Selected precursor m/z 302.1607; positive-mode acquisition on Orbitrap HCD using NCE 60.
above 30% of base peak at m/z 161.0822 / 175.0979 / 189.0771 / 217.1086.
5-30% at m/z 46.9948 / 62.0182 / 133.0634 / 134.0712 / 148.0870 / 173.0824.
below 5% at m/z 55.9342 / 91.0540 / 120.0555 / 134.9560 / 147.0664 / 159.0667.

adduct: [M+H]+
formula: C15H19N5O2
fragments: 189.0771 C9H9N4O+; 175.0979 C9H11N4+; 161.0822 C8H9N4+
rdbe: 9
groups: amide; pyridine; morpholine; imidazole
smiles: Cn1c(N2CCOC(C(=O)NC3CC3)C2)nc2cccnc21
